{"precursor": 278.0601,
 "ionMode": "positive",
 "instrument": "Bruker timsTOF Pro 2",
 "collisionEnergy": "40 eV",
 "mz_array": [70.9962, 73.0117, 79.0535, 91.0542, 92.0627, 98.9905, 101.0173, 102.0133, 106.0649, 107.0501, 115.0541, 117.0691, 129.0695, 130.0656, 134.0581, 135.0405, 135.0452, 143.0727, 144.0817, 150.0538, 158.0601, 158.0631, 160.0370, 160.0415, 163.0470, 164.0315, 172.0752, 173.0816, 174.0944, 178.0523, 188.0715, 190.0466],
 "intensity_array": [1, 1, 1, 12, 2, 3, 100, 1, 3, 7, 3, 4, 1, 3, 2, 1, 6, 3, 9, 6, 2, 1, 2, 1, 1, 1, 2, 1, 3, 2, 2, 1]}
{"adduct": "[M+H]+", "formula": "C12H11N3O3S", "smiles": "Cc1cc(C(=O)O)ccc1NC(=O)c1snnc1C"}
